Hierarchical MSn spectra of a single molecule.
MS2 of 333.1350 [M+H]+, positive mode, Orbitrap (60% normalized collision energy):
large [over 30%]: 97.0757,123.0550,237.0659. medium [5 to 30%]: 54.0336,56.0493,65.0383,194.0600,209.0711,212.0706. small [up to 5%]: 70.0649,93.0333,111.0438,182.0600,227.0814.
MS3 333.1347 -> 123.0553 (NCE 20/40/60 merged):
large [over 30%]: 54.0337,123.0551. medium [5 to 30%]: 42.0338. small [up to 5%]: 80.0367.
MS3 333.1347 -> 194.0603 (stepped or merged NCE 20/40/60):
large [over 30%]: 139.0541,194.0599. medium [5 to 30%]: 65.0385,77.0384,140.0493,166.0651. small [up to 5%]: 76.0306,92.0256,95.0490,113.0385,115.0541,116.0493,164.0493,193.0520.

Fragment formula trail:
C19H17N4O2+ -(C13H10N2O)-> C6H7N2O+
C19H17N4O2+ -(C6H9N3O)-> C13H8NO+
- Molecular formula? C19H16N4O2
- Proposed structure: Cc1cc(C(=O)Nc2cccc(-c3nc4ccccc4o3)c2)n(C)n1
